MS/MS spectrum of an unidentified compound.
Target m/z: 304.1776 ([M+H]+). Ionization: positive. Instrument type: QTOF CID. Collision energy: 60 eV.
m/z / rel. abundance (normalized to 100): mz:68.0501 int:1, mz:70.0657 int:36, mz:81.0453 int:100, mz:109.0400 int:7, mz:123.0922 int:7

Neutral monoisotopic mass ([M+H]+): 304.1776 - 1.0073 = 303.1703 Da
Q: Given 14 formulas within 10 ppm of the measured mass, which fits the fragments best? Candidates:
C12H22FN5O3 -1.1 ppm, 100%
C15H21N5O2 +2.6 ppm, 100%
C10H22ClN9 +5.5 ppm, 100%
C10H19F2N9 -9.3 ppm, 100%
Fragment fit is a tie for C15H21N5O2 and C10H22ClN9. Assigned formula C15H21N5O2 (+2.6 ppm, RDBE 8).
Main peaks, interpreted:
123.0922 C7H11N2+, loss of C8H11N3O2
109.0400 C5H5N2O+, loss of C10H17N3O
81.0453 C4H5N2+, loss of C11H17N3O2
70.0657 C4H8N+, loss of C11H14N4O2; pyrrolinium (proline/pyrrolidine immonium)
Note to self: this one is C1CCC(c2noc(C)n2)N1C(=O)Cc1ccn(C(C)C)n1, C15H21N5O2.
